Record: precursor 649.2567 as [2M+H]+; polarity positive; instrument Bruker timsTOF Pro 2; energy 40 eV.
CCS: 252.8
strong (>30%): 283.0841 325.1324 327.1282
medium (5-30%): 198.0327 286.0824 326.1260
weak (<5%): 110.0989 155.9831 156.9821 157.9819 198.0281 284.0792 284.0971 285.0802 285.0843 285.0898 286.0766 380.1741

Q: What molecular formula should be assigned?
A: C16H21ClN2O3
Q: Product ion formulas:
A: 283.0841 C13H16ClN2O3+
Q: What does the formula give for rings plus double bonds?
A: 7
Q: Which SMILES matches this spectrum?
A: C1CN(C(=O)c2cnc(OC(C)C)c(Cl)c2)C2CCCC2O1
